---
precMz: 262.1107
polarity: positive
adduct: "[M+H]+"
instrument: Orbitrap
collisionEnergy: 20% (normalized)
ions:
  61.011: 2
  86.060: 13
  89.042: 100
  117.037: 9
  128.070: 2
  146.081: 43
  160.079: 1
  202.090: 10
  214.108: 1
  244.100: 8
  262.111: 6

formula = C11H19NO4S
smiles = C(=O)(C(C)CSC)N1CCOCC1CC(=O)O
